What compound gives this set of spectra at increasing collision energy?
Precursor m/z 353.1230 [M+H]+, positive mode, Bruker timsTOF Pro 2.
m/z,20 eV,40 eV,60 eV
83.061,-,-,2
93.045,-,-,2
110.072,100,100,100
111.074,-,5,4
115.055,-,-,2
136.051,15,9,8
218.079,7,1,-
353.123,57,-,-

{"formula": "C16H15F3N4O2", "smiles": "Cc1nnccc1NC(=O)NC1(c2cccc(OC(F)(F)F)c2)CC1"}
